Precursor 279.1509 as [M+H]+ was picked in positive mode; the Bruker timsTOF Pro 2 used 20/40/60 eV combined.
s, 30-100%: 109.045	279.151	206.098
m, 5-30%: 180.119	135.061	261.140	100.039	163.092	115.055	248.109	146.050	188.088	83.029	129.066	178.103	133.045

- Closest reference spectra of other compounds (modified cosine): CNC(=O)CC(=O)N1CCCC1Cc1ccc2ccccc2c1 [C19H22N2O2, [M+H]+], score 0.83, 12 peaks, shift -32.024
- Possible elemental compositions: C16H23O2P (+0.2 ppm), C15H19FN2O2 (+2.0 ppm), C10H20ClFN6 (+5.1 ppm), C15H22N2OS (-6.0 ppm); 13 CHNOPSFCl formulas within 10 ppm
- What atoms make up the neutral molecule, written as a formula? C15H19FN2O2
- Peak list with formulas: 261.140 C15H18FN2O+; 206.098 C12H13FNO+; 180.119 C11H15FN+; 163.092 C11H12F+; 135.061 C9H8F+; 115.055 C9H7+; 109.045 C7H6F+; 100.039 C4H6NO2+
- Connectivity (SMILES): CNC(=O)CC(=O)N1CCCC1Cc1ccc(F)cc1
